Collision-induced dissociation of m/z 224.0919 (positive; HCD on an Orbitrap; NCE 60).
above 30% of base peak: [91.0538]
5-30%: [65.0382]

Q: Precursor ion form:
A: [M+H]+
Q: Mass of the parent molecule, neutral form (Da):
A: 223.0845
Q: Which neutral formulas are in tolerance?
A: C11H13NO4 (+0.7 ppm), C9H15F2NOS (+1.7 ppm), C8H14FNO5 (-4.4 ppm), C6H14ClN5O2 (+4.6 ppm)
Q: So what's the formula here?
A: C11H13NO4
Q: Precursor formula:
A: C11H14NO4+
Q: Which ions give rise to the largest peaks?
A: 91.0538 C7H7+
Q: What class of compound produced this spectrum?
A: Organic acids and derivatives / Carboxylic acids and derivatives
Q: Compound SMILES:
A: NC(CC(=O)OCc1ccccc1)C(=O)O
Q: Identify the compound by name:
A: H-Asp(OBzl)-OH
